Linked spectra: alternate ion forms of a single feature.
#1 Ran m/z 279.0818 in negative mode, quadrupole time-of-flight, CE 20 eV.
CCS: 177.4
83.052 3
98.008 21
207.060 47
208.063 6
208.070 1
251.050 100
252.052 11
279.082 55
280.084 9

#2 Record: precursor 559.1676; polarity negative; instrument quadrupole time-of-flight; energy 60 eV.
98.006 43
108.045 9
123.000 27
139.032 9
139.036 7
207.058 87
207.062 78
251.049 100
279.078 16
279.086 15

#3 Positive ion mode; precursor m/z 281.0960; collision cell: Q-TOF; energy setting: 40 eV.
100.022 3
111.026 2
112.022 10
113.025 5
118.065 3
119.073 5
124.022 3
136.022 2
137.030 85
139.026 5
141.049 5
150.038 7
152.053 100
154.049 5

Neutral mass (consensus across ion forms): 280.0891 from 279.0818 as [M-H]-, 280.0874 from 559.1676 as [2M-H]-, 280.0887 from 281.0960 as [M+H]+
FORMULA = C13H16N2O3S
FRAGMENTS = from the [2M-H]- precursor, 251.049 C11H11N2O3S-; 139.032 C6H7N2S-; 108.045 C6H6NO-; 98.006 C4H4NS-
SMILES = Cc1csc(C2(NC(=O)C3CC3C(=O)O)CCC2)n1
NAME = 2-{[1-(4-methyl-1,3-thiazol-2-yl)cyclobutyl]carbamoyl}cyclopropane-1-carboxylic acid
